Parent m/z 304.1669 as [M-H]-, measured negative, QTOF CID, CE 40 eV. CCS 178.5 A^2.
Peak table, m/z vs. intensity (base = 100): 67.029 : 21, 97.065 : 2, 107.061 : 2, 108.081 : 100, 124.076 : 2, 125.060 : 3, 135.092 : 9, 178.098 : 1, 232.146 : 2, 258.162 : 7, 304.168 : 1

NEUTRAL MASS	305.1739
PRECURSOR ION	C16H22N3O3-
FRAGMENTS	258.162 C15H20N3O-; 135.092 C8H11N2-; 125.060 C7H9O2-; 108.081 C7H10N-; 67.029 C3H3N2-
NEUTRAL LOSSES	CH2O2 (formic acid (or H2O + CO)) to 258.162
FORMULA	C16H23N3O3
RDBE	7
GROUPS	carboxylic acid, amide, pyrazole
NAME	1-[1-(cyclobutylmethyl)-1H-pyrazole-5-amido]cyclohexane-1-carboxylic acid
SMILES	O=C(NC1(C(=O)O)CCCCC1)c1ccnn1CC1CCC1
